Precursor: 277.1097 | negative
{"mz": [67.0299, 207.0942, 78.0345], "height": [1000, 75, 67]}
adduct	[M-H]-
neutral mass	278.1168
formula	C16H14N4O
fragments	78.0345 C5H4N-; 67.0299 C3H3N2-
groups	amide; benzene ring; pyridine; pyrazole
smiles	O=C(Nc1ccc(Cc2ccncc2)cc1)c1cc[nH]n1
instrument	Bruker timsTOF Pro 2
collision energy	60 eV
ccs	173.5
